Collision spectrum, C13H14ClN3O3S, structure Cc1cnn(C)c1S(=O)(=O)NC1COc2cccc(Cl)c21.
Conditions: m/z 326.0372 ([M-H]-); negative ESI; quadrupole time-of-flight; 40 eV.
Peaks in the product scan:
68.050 [7], 95.062 [100], 159.024 [32], 174.035 [4]
CCS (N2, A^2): 165.0
